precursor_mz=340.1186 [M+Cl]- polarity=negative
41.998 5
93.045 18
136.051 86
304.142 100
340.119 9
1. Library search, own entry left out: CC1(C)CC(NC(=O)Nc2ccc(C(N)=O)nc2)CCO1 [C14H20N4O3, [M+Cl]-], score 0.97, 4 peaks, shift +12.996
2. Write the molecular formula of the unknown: C14H19N5O3
3. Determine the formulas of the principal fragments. 304.142 C14H18N5O3-; 136.051 C6H6N3O-; 93.045 C5H5N2-; 41.998 CNO-
4. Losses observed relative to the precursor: ClH (hydrogen chloride) to 304.142
5. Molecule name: 5-{[(1-propanoylpyrrolidin-3-yl)carbamoyl]amino}pyridine-2-carboxamide
6. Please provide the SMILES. CCC(=O)N1CCC(NC(=O)Nc2ccc(C(N)=O)nc2)C1
7. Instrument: Orbitrap ID-X
8. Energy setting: merged NCE 15/20/60
